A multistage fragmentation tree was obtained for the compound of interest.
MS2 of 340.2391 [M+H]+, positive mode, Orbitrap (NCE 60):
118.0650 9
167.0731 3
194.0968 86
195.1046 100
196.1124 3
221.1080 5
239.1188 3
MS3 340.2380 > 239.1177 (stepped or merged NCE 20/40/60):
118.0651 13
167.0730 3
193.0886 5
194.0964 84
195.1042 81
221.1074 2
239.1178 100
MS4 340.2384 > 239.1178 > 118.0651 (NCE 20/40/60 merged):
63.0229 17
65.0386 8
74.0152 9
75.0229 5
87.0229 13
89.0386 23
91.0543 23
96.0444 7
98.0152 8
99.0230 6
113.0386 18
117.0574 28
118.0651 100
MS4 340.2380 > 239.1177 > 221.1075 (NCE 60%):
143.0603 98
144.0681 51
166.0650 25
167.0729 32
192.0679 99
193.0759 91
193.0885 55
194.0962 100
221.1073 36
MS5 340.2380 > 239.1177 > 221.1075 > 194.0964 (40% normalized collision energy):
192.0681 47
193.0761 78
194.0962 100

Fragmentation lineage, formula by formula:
C21H30N3O+ -(C6H15N)-> C15H15N2O+ -(C7H7NO)-> C8H8N+
C21H30N3O+ -(C6H15N)-> C15H15N2O+ -(H2O)-> C15H13N2+ -(CHN)-> C14H12N+
formula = C21H29N3O
name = disopyramide
smiles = CC(C)N(CCC(C(N)=O)(c1ccccc1)c1ccccn1)C(C)C
